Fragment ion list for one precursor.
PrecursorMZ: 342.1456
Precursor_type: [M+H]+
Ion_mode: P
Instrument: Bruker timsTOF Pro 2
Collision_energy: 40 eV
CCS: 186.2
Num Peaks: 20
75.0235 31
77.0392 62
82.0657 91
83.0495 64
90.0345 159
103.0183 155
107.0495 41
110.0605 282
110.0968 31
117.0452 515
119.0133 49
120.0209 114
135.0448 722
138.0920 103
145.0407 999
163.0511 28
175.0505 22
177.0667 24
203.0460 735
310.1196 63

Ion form [M+H]+; neutral M computed as 342.1456 - 1.0073 = 341.1383.
55 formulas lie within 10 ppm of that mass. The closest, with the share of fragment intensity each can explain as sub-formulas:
C11H19N9O2S +0.2 ppm, 100%
C18H19N3O4 +2.2 ppm, 100%
C13H20ClN7O2 +4.8 ppm, 100%
Coverage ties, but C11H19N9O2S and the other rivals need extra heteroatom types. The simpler C18H19N3O4 is right (+2.2 ppm; RDBE 11).
Identify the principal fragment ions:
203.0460 C10H7N2O3+, loss of C8H13NO
145.0407 C8H5N2O+, loss of C10H15NO3
135.0448 C8H7O2+, loss of C10H13N3O2
117.0452 C7H5N2+, loss of C11H15NO4
110.0605 C6H8NO+, loss of C12H12N2O3
103.0183 C7H3O+, loss of C11H17N3O3
90.0345 C6H4N+, loss of C12H16N2O4
Which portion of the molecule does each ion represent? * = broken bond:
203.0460 *c1nc(-c2cccc(C(=O)OC)c2)no1
145.0407 *c1cccc(-c2noc(*)n2)c1
135.0448 *c1cccc(C(=O)OC)c1
103.0183 *C(=O)c1cccc(*)c1
The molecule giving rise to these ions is CCc1noc(CC)c1Cc1nc(-c2cccc(C(=O)OC)c2)no1 (C18H19N3O4).
